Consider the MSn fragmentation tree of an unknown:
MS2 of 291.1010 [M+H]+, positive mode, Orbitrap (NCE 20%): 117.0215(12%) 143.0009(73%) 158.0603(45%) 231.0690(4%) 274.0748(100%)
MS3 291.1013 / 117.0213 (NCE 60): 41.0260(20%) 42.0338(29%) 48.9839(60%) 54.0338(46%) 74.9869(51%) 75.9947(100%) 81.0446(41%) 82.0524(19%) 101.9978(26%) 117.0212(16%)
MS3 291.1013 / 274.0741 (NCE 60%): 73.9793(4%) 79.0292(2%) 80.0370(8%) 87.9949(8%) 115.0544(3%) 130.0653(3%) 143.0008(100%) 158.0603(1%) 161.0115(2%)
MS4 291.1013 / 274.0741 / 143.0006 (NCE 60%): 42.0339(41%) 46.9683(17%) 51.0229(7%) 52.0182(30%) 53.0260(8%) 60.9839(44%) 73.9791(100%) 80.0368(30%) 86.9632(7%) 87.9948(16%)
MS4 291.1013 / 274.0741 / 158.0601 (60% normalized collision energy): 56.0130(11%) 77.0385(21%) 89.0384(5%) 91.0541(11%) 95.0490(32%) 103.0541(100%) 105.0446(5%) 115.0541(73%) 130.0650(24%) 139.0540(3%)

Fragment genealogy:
C14H16ClN4O+, minus C10H10N2O gives C4H6ClN2+
C14H16ClN4O+, minus H3N gives C14H13ClN3O+, minus C9H9N gives C5H4ClN2O+
C14H16ClN4O+, minus H3N gives C14H13ClN3O+, minus C4H5ClN2 gives C10H8NO+
{"formula": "C14H15ClN4O", "smiles": "Cn1ncc(Cl)c1C(=O)NC1Cc2ccccc2C1N"}
